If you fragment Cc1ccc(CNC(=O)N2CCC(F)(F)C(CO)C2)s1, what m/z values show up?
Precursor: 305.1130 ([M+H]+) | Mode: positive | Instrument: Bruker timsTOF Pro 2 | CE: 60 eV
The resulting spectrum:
77.039, int 26 [C3H6FO+]
78.046, int 22
85.011, int 3 [C4H5S+]
85.046, int 12 [C5H6F+]
87.061, int 3 [C5H8F+]
94.065, int 5
106.047, int 6 [C4H6F2N+]
109.012, int 2
111.027, int 100 [C6H7S+]
114.072, int 6 [C6H9FN+]
128.051, int 3
CCS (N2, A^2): 164.6
